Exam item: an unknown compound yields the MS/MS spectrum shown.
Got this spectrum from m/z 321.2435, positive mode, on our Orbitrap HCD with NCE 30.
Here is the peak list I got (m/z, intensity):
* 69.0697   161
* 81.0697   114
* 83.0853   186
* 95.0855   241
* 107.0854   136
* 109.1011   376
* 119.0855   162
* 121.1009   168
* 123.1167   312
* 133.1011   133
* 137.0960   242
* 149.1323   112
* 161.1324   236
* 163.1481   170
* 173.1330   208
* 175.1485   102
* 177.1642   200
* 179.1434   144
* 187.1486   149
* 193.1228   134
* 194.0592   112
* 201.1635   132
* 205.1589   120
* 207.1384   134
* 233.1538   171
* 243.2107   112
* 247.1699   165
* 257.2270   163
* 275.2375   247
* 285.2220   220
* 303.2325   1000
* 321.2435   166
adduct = [M+H]+
formula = C20H32O3
rdbe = 5
class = Diterpenoids
smiles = CC1=C(CCC(C)CC(=O)O)C2(C)CCCC(C)(C)C2CC1=O
